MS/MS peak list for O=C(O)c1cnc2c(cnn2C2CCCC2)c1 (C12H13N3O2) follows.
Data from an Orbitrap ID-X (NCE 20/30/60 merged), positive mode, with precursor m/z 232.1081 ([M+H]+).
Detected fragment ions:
* 232.1079, 44 [C12H14N3O2+]
* 164.0453, 100 [C7H6N3O2+]
* 136.0504, 12 [C6H6N3O+]
* 136.0392, 5
* 120.0555, 2 [C6H6N3+]
* 118.0398, 4 [C6H4N3+]
* 108.0442, 8
* 92.0493, 5
* 80.0492, 10
* 65.0384, 6
* 53.0384, 3 [C4H5+]
